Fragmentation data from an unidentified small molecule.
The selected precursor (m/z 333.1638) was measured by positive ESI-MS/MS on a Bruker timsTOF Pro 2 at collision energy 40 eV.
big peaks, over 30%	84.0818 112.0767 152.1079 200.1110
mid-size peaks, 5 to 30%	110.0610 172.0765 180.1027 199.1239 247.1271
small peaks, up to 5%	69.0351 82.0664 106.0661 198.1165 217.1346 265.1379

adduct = [M+H]+
formula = C18H24N2O2S
smiles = c1(NC(=O)C2CCCN(C(=O)C3CC3)C2)cccc(CSC)c1
